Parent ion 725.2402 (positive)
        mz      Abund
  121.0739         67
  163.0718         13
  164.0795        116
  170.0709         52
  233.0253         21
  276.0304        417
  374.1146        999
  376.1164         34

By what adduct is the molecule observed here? [2M+Na]+. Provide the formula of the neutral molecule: C16H21N3O4S. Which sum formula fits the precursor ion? C32H42N6NaO8S2+. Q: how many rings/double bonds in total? 8. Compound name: 2,2-dimethyl-N-[5-(2-methylpropyl)-1,3,4-oxadiazol-2-yl]-2,3-dihydro-1-benzofuran-7-sulfonamide. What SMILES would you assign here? CC(C)Cc1nnc(NS(=O)(=O)c2cccc3c2OC(C)(C)C3)o1. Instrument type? Bruker timsTOF Pro 2. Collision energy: 60 eV. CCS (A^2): 260.9.
